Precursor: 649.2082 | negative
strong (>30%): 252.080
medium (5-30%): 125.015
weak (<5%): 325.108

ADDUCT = [2M-H]-
FORMULA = C16H20ClNO4
SMILES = Cc1ccc(C(=O)N(CCC(=O)O)C2CCOCC2)cc1Cl
INSTRUMENT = Bruker timsTOF Pro 2
COLLISION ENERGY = 60 eV
CCS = 252.3
